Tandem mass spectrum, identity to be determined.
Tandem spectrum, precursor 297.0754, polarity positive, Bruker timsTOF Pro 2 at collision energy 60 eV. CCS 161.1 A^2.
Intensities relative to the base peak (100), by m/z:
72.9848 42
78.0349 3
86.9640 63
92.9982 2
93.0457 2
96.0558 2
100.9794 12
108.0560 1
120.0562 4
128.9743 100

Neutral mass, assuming [M+H]+: 297.0754 - 1.0073 = 296.0681 Da.
Accurate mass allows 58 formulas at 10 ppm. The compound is C12H13ClN4O3 (+1.7 ppm, 8 rings plus double bonds).
Consistent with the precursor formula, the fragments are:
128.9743 C5H2ClO2+, loss of C7H12N4O
120.0562 C6H6N3+, loss of C6H8ClNO3
100.9794 C4H2ClO+, loss of C8H12N4O2
72.9848 C3H2Cl+, loss of C9H12N4O3
Record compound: 5-[(2S,4R)-1-(2-chlorofuran-3-carbonyl)-4-methoxypyrrolidin-2-yl]-1H-1,2,4-triazole [C12H13ClN4O3] COC1CC(c2ncn[nH]2)N(C(=O)c2ccoc2Cl)C1
